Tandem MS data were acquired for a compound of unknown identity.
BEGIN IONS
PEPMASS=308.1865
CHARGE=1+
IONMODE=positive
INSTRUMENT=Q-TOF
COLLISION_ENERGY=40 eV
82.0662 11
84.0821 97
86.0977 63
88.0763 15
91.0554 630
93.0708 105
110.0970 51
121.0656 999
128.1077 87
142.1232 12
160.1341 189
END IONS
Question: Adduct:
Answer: [M+H]+
Question: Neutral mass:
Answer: 307.1784
Question: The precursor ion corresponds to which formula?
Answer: C17H26NO4+
Question: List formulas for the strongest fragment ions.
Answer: 160.1341 C8H18NO2+; 121.0656 C8H9O+; 91.0554 C7H7+
Question: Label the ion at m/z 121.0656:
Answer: C8H9O+
Question: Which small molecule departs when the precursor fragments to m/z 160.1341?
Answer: C9H8O2
Question: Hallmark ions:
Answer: 91.0554 = benzyl/tropylium
Question: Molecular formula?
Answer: C17H25NO4
Question: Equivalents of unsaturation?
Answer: 6
Question: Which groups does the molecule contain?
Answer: amide; methoxy; benzene ring; morpholine
Question: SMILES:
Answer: COCC1CN(C(=O)Cc2ccccc2OC)CC(C)(C)O1
Question: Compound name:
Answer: 1-[6-(methoxymethyl)-2,2-dimethylmorpholin-4-yl]-2-(2-methoxyphenyl)ethan-1-one
